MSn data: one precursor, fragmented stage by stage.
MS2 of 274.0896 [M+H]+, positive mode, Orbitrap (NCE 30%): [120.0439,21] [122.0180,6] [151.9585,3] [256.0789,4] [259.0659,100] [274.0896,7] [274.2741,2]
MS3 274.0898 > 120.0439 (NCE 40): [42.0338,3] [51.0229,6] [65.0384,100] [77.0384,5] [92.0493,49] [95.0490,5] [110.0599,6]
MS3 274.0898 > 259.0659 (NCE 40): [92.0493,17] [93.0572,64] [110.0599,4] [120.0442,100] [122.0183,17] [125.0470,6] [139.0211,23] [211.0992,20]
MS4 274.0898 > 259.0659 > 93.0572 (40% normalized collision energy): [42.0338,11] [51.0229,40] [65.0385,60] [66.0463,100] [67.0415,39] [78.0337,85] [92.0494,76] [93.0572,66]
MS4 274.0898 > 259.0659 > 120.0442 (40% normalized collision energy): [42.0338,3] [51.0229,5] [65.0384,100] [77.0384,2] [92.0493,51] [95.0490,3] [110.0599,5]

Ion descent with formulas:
C15H16NO2S+ -(C8H10OS)-> C7H6NO+
C15H16NO2S+ -(CH3)-> C14H13NO2S+ -(C8H6O2S)-> C6H7N+
C15H16NO2S+ -(CH3)-> C14H13NO2S+ -(C7H7OS)-> C7H6NO+
Formula	C15H15NO2S
Smiles	Cc1ccc(C(=O)Cc2ccc([S+](C)[O-])cc2)cn1
